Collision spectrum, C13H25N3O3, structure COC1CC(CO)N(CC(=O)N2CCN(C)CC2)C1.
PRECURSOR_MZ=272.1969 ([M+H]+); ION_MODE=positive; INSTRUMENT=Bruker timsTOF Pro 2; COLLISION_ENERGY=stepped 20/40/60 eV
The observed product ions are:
**+++ (30-100%)** 144.102 [C7H14NO2+]
**++ (5-30%)** 86.060 [C4H8NO+]; 101.108 [C5H13N2+]; 272.197 [C13H26N3O3+]
**+ (0-5%)** 94.066 [C6H8N+]; 97.077 [C5H9N2+]; 254.185 [C13H24N3O2+]
